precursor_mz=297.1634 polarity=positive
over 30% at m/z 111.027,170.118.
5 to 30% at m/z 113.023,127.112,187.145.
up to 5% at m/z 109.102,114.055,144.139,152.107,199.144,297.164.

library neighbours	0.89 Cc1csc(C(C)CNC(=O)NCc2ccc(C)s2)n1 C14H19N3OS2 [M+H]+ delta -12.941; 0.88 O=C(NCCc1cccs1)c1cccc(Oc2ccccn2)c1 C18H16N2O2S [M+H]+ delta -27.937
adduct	[M+H]+
formula	C15H24N2O2S
smiles	O1CCCCC1CCCNC(=O)NCc1ccc(C)s1
instrument	Bruker timsTOF Pro 2
collision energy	20 eV
ccs	169.8
